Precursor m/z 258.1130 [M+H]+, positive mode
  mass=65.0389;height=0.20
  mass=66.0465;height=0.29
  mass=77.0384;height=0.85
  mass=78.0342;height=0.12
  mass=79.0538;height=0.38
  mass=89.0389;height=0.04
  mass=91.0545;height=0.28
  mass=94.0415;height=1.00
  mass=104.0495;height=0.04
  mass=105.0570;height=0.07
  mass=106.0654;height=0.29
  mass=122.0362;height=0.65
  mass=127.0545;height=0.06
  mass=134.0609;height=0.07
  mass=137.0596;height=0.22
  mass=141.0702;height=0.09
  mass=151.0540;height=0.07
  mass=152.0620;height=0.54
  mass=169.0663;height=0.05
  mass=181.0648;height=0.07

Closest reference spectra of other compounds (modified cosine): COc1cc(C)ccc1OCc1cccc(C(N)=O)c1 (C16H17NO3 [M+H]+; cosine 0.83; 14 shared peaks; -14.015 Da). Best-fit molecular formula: C15H15NO3. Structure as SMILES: COc1ccccc1OCc1cccc(C(N)=O)c1. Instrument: Bruker timsTOF Pro 2. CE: 60 eV. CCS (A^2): 164.2.
